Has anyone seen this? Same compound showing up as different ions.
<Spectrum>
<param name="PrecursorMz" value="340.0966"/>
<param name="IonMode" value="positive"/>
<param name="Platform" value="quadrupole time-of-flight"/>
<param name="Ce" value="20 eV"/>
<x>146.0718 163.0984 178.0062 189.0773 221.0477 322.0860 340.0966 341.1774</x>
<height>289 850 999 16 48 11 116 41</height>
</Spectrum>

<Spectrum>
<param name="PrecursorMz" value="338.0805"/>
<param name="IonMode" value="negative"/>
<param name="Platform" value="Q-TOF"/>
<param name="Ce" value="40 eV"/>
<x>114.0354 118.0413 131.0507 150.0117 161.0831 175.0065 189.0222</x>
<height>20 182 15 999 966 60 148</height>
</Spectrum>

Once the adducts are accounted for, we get 339.0893 from 340.0966 as [M+H]+, 339.0878 from 338.0805 as [M-H]-.
Give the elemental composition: C17H14ClN5O
Label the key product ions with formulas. from the [M+H]+ precursor, 221.0477 C11H10ClN2O+; 178.0062 C9H5ClNO+; 163.0984 C8H11N4+; 146.0718 C8H8N3+
Structure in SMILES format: N#Cc1cccnc1NCCNC(=O)c1c[nH]c2cc(Cl)ccc12
